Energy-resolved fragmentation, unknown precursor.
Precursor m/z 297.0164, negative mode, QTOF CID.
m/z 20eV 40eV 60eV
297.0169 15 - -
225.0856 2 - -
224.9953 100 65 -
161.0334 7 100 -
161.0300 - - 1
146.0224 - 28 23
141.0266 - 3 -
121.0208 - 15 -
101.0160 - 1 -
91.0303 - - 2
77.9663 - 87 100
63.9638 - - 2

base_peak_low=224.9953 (C6H4F3N2O2S-); base_peak_high=77.9663 (NO2S-)
1. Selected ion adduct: [M-H]-
2. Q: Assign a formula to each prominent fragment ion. 224.9953 C6H4F3N2O2S-; 146.0224 C6H3F3N-; 77.9663 NO2S-
3. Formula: C9H9F3N2O4S
4. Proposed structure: O=C(O)CCNS(=O)(=O)c1cccnc1C(F)(F)F
